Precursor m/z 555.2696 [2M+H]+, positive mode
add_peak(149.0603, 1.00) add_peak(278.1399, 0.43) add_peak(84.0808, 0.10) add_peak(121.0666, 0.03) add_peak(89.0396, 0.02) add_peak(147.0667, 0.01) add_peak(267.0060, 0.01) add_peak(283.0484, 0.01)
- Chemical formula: C15H19NO4
- SMILES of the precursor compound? COCc1cccc(C(=O)N(C2CC2)C(C)C(=O)O)c1
- Instrument: Bruker timsTOF Pro 2
- Which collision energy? stepped 20/40/60 eV
- Collision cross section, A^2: 222.9
